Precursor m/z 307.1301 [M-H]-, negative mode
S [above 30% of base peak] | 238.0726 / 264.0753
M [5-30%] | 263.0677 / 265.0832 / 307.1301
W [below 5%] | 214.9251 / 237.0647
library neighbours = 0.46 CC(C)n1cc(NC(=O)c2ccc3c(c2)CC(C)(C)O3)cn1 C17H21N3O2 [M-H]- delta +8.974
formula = C16H16N6O
fragments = 265.0832 C13H9N6O-, 264.0753 C13H8N6O-, 263.0677 C13H7N6O-
smiles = CC(C)n1nc(-c2cc3cc(O)ccc3[nH]2)c2c(N)ncnc21
instrument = Orbitrap ID-X
collision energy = 45% (normalized)
